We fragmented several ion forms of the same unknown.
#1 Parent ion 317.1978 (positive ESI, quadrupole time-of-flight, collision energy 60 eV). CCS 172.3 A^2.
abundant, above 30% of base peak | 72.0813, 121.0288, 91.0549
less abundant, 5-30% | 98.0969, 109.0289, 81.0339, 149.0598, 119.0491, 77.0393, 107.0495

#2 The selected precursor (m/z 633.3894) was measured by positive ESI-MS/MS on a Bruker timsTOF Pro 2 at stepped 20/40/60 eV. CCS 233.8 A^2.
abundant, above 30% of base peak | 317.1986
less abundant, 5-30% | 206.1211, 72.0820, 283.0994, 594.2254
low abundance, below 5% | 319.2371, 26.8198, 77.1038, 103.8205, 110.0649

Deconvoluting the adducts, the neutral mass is 316.1905 from 317.1978 as [M+H]+, 316.1911 from 633.3894 as [2M+H]+.
From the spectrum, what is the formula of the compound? C17H24N4O2. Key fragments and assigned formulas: from the [M+H]+ precursor, 121.0288 C7H5O2+; 109.0289 C6H5O2+; 98.0969 C6H12N+; 91.0549 C7H7+; 72.0813 C4H10N+. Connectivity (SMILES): CCN(Cc1nnc(C)n1CC)CC1COc2ccccc2O1.
